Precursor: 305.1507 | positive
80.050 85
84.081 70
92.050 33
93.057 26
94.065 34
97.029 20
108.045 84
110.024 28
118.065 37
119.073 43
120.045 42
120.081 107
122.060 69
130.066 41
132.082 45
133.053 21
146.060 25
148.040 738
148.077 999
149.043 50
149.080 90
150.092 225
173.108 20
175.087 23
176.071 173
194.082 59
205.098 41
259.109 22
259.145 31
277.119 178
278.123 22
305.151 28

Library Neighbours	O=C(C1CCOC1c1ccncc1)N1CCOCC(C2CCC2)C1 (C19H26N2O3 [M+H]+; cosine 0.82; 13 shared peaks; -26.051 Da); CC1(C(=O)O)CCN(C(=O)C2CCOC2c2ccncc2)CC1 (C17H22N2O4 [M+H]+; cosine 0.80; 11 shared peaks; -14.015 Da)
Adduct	[M+H]+
Neutral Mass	304.1423
Candidate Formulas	C16H20N2O4 (+3.7 ppm), C14H22F2N2OS (+4.4 ppm), C13H24ClF3O2 (+5.7 ppm), C9H17FN8O3 (+8.7 ppm), C16H23ClF2O (+9.4 ppm); 31 CHNOPSFCl formulas within 10 ppm
Formula	C16H20N2O4
Neutral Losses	C2H4 (ethylene) to 277.119
Name	rac-1-({[(2R,3R)-2-(pyridin-4-yl)oxolan-3-yl]formamido}methyl)cyclobutane-1-carboxylic acid
Smiles	C(=O)(NCC1(C(=O)O)CCC1)C1CCOC1c1ccncc1
Instrument	Bruker timsTOF Pro 2
Collision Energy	40 eV
Ccs	175.4
